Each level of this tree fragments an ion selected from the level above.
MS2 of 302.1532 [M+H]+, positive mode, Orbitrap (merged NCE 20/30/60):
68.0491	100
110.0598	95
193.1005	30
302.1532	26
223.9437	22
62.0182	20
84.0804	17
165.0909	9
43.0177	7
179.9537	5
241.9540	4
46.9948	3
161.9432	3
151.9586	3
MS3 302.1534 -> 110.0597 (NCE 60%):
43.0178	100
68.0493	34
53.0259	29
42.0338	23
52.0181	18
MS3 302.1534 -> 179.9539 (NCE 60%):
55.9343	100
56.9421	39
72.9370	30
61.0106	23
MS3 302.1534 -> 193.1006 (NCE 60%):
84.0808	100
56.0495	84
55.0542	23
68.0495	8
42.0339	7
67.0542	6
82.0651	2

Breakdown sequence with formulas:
C13H24N3O3S+ -(C7H16N2O2S)-> C6H8NO+
C13H24N3O3S+ -(C6H7NO)-> C7H17N2O2S+
Identify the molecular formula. C13H23N3O3S
Elucidated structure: Cc1noc(C)c1CN1CCCC(N(C)S(C)(=O)=O)C1
